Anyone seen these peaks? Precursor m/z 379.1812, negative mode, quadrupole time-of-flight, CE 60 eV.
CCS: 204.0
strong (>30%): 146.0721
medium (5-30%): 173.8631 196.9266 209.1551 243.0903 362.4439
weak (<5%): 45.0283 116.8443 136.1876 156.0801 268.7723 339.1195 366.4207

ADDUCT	[M-H]-
CANDIDATE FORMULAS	C18H28N4O3S (+0.7 ppm), C19H29N2O4P (+5.2 ppm), C10H24F4N8O3 (-6.0 ppm), C23H28N2OS (-9.9 ppm); 66 CHNOPSFCl formulas within 10 ppm
FORMULA	C18H28N4O3S
SMILES	CCCC(=O)NC1CCCN(c2ccc(S(=O)(=O)NCC3CC3)cn2)C1
